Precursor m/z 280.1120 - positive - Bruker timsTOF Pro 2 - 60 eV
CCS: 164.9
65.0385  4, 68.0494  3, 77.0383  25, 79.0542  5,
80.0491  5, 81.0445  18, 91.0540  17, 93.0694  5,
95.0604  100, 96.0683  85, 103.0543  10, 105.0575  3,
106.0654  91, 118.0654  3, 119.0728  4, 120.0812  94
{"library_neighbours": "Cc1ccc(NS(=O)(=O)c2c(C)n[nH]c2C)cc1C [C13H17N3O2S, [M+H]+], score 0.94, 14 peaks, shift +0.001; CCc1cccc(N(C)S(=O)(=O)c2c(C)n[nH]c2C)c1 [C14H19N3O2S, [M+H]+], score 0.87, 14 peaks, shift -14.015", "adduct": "[M+H]+", "formula": "C13H17N3O2S", "groups": "aniline nitrogen; sulfonamide; benzene ring; pyrazole", "smiles": "Cc1ccc(NS(=O)(=O)c2c(C)n[nH]c2C)c(C)c1"}
